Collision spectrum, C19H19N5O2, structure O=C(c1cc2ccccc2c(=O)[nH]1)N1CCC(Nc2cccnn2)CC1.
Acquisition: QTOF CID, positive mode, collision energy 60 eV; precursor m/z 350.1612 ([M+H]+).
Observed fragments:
172.040:2[C10H6NO2+] 162.056:3 158.061:4 144.045:100[C9H6NO+] 117.034:11 96.056:3[C4H6N3+] 89.040:36
Ion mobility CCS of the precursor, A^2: 178.9
